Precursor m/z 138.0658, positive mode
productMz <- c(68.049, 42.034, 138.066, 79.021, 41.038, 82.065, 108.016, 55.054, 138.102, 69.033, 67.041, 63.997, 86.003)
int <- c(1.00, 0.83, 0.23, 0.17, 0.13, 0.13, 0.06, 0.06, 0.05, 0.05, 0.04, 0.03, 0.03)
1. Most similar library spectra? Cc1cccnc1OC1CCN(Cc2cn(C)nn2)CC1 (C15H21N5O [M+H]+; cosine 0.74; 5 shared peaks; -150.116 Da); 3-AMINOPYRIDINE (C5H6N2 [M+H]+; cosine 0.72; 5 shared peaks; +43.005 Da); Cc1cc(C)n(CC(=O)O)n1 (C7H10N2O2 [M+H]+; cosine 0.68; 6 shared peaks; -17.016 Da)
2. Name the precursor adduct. [M+H-H2O]+
3. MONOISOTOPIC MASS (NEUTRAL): 155.0695
4. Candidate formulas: C6H9N3O2 (-2.5 ppm)
5. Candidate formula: C6H9N3O2
6. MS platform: Orbitrap ID-X
7. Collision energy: 30% (normalized)
